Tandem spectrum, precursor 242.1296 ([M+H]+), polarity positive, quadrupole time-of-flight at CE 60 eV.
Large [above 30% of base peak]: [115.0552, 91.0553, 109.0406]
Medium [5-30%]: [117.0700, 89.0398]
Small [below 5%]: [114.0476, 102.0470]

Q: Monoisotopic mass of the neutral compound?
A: 241.1215
Q: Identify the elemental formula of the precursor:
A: C14H16N3O+
Q: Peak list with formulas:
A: 117.0700 C9H9+; 115.0552 C9H7+; 109.0406 C5H5N2O+; 91.0553 C7H7+; 89.0398 C7H5+
Q: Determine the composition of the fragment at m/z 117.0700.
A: C9H9+
Q: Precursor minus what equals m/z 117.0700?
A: C5H7N3O
Q: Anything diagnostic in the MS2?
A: 91.0553 = benzyl/tropylium
Q: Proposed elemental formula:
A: C14H15N3O
Q: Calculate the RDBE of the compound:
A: 9
Q: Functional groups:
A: amide, benzene ring, pyrazole
Q: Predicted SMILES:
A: Cc1cc(C(=O)NCC2Cc3ccccc32)[nH]n1
